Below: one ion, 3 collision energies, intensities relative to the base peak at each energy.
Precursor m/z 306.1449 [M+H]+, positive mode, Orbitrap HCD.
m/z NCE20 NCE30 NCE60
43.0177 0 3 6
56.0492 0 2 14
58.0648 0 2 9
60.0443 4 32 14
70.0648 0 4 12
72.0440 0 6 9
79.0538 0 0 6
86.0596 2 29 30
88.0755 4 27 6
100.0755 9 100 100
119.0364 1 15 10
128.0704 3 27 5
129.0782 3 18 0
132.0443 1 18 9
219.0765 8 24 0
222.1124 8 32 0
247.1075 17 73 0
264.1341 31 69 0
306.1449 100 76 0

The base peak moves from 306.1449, C15H20N3O4+, at the lowest energy to 100.0755, C5H10NO+, at the highest.
Q: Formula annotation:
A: C15H19N3O4
Q: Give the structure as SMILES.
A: CC(=O)NN=Cc1ccc(OCC(=O)N2CCOCC2)cc1
